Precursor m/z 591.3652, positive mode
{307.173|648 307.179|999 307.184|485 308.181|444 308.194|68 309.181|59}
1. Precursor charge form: [2M+Na]+
2. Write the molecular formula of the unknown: C18H24N2O
3. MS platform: Bruker timsTOF Pro 2
4. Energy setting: 20/40/60 eV combined
5. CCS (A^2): 236.8
